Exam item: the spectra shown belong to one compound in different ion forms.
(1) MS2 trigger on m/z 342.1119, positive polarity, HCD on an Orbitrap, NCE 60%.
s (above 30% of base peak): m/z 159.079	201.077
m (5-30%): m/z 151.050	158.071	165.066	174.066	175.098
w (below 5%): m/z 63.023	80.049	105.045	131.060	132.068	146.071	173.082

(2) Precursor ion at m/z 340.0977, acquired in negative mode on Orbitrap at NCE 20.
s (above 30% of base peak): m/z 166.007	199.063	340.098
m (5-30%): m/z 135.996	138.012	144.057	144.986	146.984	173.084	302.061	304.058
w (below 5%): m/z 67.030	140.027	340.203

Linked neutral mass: 341.1046 from 342.1119 as [M+H]+; 341.1050 from 340.0977 as [M-H]-
Q: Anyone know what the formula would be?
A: C17H16ClN5O
Q: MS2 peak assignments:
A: from the [M+H]+ precursor, 201.077 C10H9N4O+, 175.098 C9H11N4+, 159.079 C9H9N3+, 158.071 C9H8N3+, 146.071 C8H8N3+
Q: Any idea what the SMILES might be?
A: O=C(NCc1cccc(Cl)c1)NCc1ccnc(-n2ccnc2)c1
